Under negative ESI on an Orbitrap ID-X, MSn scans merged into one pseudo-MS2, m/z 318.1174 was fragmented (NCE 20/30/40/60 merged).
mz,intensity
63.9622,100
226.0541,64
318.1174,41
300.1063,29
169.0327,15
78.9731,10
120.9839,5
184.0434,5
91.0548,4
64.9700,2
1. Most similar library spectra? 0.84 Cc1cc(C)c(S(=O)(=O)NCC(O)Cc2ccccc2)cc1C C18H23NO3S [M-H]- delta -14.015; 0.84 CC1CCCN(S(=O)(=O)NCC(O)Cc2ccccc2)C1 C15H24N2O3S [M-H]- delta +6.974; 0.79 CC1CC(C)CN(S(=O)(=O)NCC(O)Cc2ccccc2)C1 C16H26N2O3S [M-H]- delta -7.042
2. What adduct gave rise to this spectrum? [M-H]-
3. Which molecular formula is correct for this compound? C17H21NO3S
4. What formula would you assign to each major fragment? 300.1063 C17H18NO2S-, 226.0541 C10H12NO3S-, 184.0434 C8H10NO2S-, 169.0327 C8H9O2S-, 120.9839 C2H3NO3S-, 91.0548 C7H7-, 78.9731 HNO2S-, 63.9622 O2S-
5. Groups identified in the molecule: alcohol; sulfonamide; benzene ring
6. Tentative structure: Cc1cccc(CS(=O)(=O)NCC(O)Cc2ccccc2)c1
